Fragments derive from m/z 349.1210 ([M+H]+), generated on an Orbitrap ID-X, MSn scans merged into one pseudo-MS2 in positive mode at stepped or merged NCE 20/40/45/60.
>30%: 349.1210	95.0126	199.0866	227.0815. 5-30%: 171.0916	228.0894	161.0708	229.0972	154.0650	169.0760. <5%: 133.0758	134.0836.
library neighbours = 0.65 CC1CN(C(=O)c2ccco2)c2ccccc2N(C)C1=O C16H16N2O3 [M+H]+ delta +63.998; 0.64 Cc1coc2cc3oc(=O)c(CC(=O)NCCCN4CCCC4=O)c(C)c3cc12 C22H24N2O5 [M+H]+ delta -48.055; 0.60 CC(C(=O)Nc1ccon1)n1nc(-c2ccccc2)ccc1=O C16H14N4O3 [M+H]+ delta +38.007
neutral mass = 348.1144
formula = C17H20N2O4S
precursor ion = C17H21N2O4S+
smiles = CC(C)CS(=O)(=O)Nc1ccc2c(c1)N(C(=O)c1ccco1)CC2
